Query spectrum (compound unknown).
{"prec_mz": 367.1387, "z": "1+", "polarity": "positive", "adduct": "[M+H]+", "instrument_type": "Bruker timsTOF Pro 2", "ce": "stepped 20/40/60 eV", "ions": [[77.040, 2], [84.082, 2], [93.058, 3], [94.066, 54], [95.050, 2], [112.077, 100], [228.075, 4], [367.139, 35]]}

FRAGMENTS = 228.075 C10H9F3N3+; 112.077 C6H10NO+
FORMULA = C17H17F3N4O2
RDBE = 10
GROUPS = amide; secondary amine; benzene ring; pyrrolidine; pyrazole; trifluoromethyl
SMILES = O=C(Nc1cnn(-c2ccc(C(F)(F)F)cc2)c1)C1CC2OCCC2N1
